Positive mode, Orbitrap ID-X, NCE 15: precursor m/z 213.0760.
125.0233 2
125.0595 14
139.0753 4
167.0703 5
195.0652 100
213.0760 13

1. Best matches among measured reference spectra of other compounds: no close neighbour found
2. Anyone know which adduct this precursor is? [M+H]+
3. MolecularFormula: C10H12O5
4. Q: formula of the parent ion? C10H13O5+
5. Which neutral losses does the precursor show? H2O (water) to 195.0652, CH2O2 (formic acid (or H2O + CO)) to 167.0703
6. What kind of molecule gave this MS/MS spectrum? Pyranones and derivatives
7. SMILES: COc1cc(C(C)CC(=O)O)oc(=O)c1
